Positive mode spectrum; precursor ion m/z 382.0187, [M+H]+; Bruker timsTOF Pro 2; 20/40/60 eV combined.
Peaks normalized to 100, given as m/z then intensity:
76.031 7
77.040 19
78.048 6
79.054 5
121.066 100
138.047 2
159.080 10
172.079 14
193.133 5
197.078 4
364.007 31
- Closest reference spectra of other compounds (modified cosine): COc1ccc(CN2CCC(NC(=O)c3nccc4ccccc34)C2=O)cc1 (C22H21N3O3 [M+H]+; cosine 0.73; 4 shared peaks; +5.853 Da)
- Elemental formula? C13H16ClNO6S2
- In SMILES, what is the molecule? Clc1cc(C(=O)O)ccc1S(=O)(=O)NCC1CCCS(=O)(=O)C1
- Any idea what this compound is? 3-chloro-4-{[(1,1-dioxo-1lambda6-thian-3-yl)methyl]sulfamoyl}benzoic acid
